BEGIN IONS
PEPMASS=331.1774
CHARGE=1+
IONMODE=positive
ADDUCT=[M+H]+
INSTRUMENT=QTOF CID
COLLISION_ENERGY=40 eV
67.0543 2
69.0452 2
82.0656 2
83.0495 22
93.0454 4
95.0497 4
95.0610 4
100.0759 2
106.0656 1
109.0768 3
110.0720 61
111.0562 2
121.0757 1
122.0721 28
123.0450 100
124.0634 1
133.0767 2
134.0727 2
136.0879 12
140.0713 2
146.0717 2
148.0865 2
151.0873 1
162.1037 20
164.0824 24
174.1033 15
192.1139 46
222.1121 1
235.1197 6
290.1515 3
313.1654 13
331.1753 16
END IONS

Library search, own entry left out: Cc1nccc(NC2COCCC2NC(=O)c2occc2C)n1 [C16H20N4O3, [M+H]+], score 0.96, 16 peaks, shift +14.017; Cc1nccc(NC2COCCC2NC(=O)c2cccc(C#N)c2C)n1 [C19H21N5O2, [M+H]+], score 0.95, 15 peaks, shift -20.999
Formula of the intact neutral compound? C17H22N4O3
What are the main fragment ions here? 192.1139 C10H14N3O+, 123.0450 C7H7O2+, 110.0720 C5H8N3+
Which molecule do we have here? 3-ethyl-N-[(3S,4S)-3-[(2-methylpyrimidin-4-yl)amino]oxan-4-yl]furan-2-carboxamide
Best-matching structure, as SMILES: CCc1ccoc1C(=O)NC1CCOCC1Nc1ccnc(C)n1
